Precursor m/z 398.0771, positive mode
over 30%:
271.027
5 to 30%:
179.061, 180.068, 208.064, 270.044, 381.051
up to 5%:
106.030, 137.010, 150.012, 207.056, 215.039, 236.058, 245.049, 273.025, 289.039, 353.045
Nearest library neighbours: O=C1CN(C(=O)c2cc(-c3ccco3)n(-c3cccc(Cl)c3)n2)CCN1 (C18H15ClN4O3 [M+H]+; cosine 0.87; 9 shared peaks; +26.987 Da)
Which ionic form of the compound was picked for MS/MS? [M+H]+
Exact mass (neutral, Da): 397.0690
Possible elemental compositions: C17H12ClN7O3 (+2.0 ppm), C19H18ClF2NO2S (-4.2 ppm), C16H13F2N3O7 (-5.9 ppm), C22H20ClNS2 (-6.9 ppm), C15H19ClF3N3S2 (+9.4 ppm); 199 CHNOPSFCl formulas within 10 ppm
Give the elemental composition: C17H12ClN7O3
Key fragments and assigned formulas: 381.051 C17H10ClN6O3+, 271.027 C14H8ClN2O2+, 270.044 C14H9ClN3O+, 245.049 C13H10ClN2O+, 180.068 C12H8N2+, 137.010 C4HN4O2+
Substructure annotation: amide, benzene ring, furan, pyrazole, aryl chloride
Proposed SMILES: [nH]1nnc(NC(=O)c2cc(-c3ccco3)n(-c3cccc(Cl)c3)n2)c1C(N)=O
MS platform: Bruker timsTOF Pro 2
Energy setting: 40 eV
CCS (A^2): 196.8
